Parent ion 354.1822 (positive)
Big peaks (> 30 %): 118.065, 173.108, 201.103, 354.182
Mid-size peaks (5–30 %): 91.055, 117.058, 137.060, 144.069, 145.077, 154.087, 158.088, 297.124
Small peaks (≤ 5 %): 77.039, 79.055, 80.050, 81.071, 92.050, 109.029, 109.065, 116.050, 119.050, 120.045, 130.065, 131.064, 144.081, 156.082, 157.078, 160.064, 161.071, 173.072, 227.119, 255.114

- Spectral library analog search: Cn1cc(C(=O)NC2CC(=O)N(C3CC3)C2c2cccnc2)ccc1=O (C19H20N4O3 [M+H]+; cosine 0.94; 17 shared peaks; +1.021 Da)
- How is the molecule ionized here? [M+H]+
- Deduce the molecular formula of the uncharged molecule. C20H23N3O3
- Contained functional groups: amide, lactam, pyridine, furan
- Assigned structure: CC(C)c1ccoc1C(=O)NC1CC(=O)N(C2CC2)C1c1cccnc1
- Instrument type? Bruker timsTOF Pro 2
- Energy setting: 20/40/60 eV combined
- CCS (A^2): 195.2
